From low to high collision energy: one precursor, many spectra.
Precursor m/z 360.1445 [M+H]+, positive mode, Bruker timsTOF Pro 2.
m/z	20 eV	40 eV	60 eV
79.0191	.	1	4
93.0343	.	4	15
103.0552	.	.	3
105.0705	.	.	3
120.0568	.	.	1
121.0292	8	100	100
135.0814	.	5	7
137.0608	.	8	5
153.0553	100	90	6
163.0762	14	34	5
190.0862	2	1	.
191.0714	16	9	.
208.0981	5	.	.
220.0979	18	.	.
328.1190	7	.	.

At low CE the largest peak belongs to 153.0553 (C8H9O3+); by high CE, 121.0292 (C7H5O2+) is largest.
- What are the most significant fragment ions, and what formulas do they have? 220.0979 C12H14NO3+; 191.0714 C11H11O3+; 163.0762 C10H11O2+; 153.0553 C8H9O3+; 121.0292 C7H5O2+; 93.0343 C6H5O+
- Molecular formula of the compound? C19H21NO6
- Report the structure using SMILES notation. COC(=O)c1cc(CNC(=O)C2COc3cc(OC)ccc3C2)oc1C
